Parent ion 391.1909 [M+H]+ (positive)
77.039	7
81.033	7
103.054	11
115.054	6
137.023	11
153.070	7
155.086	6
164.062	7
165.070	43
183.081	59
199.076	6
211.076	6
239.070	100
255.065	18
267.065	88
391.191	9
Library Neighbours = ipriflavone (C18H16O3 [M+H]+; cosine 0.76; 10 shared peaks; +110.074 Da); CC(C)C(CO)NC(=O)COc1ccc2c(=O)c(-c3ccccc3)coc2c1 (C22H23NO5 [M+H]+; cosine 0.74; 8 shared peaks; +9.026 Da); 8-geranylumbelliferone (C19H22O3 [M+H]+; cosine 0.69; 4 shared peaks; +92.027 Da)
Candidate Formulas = C17H28ClFN4O3 (+0.6 ppm), C25H26O4 (+1.3 ppm), C22H27FO5 (-1.6 ppm), C15H27FN6O3S (-3.4 ppm), C20H27ClN4O2 (+3.5 ppm); 47 CHNOPSFCl formulas within 5 ppm
Formula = C25H26O4
Precursor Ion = C25H27O4+
Rdbe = 13
Smiles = CC(C)=CCCC(C)=CCc1cc(-c2coc3cc(O)ccc3c2=O)ccc1O
Name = Corylifol A
Reported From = Cullen corylifolium
Instrument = Orbitrap ID-X, MSn scans merged into one pseudo-MS2
Collision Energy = stepped or merged NCE 20/30/40/60
